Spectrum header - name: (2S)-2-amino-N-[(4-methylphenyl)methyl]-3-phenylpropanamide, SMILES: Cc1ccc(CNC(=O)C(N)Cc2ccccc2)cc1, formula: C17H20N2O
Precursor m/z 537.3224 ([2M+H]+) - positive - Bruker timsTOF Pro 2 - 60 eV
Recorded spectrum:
data <- data.frame(MZ = c(77.0407, 79.0547, 103.0552, 105.0710, 120.0816, 224.1450),
  intensity = c(3.3, 3.5, 12.0, 100.0, 44.0, 4.5))
